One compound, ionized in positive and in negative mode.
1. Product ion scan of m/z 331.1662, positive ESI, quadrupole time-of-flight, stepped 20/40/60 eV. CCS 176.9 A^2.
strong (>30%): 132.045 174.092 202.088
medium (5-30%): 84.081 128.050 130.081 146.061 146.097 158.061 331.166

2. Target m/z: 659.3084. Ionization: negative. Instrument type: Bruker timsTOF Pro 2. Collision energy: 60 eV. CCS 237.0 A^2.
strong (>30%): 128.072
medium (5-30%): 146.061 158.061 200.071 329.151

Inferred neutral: 330.1589 from 331.1662 as [M+H]+, 330.1578 from 659.3084 as [2M-H]-
Molecular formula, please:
C18H22N2O4
Annotate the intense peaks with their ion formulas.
from the [M+H]+ precursor, 202.088 C12H12NO2+, 174.092 C11H12NO+, 158.061 C10H8NO+, 146.061 C9H8NO+, 132.045 C8H6NO+
Connectivity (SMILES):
O=C1Nc2ccccc2CC1CCC(=O)N1CCCCC1C(=O)O
